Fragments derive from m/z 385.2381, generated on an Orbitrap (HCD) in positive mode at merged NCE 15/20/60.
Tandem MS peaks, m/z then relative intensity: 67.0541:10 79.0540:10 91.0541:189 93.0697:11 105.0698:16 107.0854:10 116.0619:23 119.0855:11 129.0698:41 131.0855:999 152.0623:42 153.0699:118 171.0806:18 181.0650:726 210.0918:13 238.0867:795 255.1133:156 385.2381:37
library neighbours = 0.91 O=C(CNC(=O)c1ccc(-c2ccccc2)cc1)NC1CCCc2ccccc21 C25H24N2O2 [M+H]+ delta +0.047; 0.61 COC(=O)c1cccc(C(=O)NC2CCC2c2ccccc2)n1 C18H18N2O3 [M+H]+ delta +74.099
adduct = [M+H]+
formula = C24H32O4
fragments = 181.0650 C13H9O+; 131.0855 C10H11+; 91.0541 C7H7+
np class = Terpenoids / Steroids
groups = alcohol; epoxide; steroid-type tetracycle
smiles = CC12CCC(O)CC1CCC1C2CCC2(C)C(c3ccc(=O)oc3)CC3OC312
name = Resibufogenin
main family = Bufonidae
